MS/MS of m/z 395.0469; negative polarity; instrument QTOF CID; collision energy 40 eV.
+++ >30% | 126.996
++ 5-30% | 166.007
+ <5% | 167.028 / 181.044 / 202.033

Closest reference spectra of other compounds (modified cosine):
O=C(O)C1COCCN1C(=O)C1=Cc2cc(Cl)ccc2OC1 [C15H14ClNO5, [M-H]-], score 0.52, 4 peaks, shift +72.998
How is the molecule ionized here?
[M-H]-
Which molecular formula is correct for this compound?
C17H17ClN2O5S
Assign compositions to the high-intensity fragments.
126.996 C6H4ClO-
Substructures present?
carboxylic acid, amide, benzene ring, morpholine, thiazole, aryl chloride
Compound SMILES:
Cc1nc(COc2ccc(Cl)cc2)sc1C(=O)N1CCOC(C(=O)O)C1
